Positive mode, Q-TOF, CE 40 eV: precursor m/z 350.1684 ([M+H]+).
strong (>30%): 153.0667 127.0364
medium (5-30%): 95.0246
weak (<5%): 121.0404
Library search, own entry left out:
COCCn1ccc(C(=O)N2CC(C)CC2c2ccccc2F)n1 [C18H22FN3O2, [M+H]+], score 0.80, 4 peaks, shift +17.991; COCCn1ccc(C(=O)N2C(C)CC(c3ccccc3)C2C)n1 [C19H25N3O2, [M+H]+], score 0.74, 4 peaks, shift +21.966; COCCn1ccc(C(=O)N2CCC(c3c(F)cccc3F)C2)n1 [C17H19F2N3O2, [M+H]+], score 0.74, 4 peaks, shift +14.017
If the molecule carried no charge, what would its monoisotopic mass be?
349.1602
Proposed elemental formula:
C18H21F2N3O2
Write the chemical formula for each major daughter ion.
153.0667 C7H9N2O2+, 127.0364 C7H5F2+
Interpret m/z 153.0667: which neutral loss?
C11H13F2N
Structure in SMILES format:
COCCn1ccc(C(=O)NCC2(c3c(F)cccc3F)CCC2)n1
What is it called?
N-{[1-(2,6-difluorophenyl)cyclobutyl]methyl}-1-(2-methoxyethyl)-1H-pyrazole-3-carboxamide
